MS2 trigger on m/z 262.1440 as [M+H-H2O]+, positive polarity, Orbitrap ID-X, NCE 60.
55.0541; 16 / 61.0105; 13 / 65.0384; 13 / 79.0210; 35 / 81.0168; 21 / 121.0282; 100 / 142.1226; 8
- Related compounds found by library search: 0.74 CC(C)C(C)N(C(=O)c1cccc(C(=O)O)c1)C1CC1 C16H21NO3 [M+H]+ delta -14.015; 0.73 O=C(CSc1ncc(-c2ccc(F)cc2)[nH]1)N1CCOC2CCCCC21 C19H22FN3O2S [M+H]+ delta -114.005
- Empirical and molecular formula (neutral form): C15H21NO4
- Any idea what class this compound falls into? Benzene and substituted derivatives / Benzoic acids and derivatives
- Anyone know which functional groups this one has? carboxylic acid, amide, phenol, benzene ring, long alkyl chain
- Structural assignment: O=C(O)CCCCCCCNC(=O)c1ccccc1O
- Substance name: Salcaprozic acid
